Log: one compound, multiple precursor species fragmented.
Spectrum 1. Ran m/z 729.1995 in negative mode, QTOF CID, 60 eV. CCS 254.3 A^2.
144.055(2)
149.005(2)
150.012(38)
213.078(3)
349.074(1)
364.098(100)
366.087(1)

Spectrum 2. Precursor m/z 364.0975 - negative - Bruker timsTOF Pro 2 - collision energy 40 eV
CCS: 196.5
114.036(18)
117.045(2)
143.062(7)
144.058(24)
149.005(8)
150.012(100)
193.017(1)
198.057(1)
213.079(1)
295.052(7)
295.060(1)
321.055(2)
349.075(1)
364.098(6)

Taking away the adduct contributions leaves 365.1034 from 729.1995 as [2M-H]-; 365.1048 from 364.0975 as [M-H]-.
Formula: C19H16ClN5O
Fragments: from the [M-H]- precursor, 150.012 C8H5ClN-, 149.005 C8H4ClN-, 143.062 C9H7N2-, 114.036 C8H4N-
Smiles: CC(NC(=O)c1cc2c(Cl)cccc2[nH]1)c1ccc(-n2cncn2)cc1
Name: 4-chloro-N-{1-[4-(1H-1,2,4-triazol-1-yl)phenyl]ethyl}-1H-indole-2-carboxamide
